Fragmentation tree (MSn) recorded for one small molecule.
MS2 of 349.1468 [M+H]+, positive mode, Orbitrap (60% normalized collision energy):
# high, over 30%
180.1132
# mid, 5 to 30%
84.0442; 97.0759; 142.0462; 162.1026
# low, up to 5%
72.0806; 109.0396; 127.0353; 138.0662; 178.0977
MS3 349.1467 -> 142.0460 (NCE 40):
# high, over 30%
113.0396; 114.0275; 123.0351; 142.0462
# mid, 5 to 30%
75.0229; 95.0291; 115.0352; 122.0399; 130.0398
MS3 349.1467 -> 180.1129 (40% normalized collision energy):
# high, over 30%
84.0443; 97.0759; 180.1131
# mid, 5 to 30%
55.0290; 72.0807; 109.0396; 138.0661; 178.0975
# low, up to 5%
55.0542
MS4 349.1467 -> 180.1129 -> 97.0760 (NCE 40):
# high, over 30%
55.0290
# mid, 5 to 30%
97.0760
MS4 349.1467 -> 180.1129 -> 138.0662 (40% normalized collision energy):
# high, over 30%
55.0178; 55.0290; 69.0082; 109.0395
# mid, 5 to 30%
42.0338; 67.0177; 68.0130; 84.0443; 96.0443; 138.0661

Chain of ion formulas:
C17H19F2N4O2+ -(C10H13N3O2)-> C7H6F2N+
C17H19F2N4O2+ -(C8H5F2NO)-> C9H14N3O+ -(C4H5NO)-> C5H9N2+
C17H19F2N4O2+ -(C8H5F2NO)-> C9H14N3O+ -(C3H6)-> C6H8N3O+
Elemental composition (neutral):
C17H18F2N4O2
Annotated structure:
Cc1cc(OCC(=O)Nc2ccc(F)cc2F)nc(N2CCCC2)n1
